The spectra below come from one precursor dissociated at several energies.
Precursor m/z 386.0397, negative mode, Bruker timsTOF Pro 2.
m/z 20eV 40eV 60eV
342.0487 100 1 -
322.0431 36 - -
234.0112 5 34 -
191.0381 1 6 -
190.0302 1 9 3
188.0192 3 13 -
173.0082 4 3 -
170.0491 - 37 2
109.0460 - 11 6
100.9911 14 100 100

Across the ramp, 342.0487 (C14H14ClFN3O2S-) is the base peak at the low end and 100.9911 (C3H2ClN2-) at the high end.
Adduct	[M-H]-
Formula	C15H15ClFN3O4S
Smiles	Cc1cc(C(=O)O)c(F)c(S(=O)(=O)N2CCC(n3cc(Cl)cn3)C2)c1
